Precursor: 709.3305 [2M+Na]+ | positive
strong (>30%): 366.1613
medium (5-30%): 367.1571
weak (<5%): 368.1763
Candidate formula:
C19H25N3OS
Instrument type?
Bruker timsTOF Pro 2
CE:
stepped 20/40/60 eV
CCS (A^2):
272.8
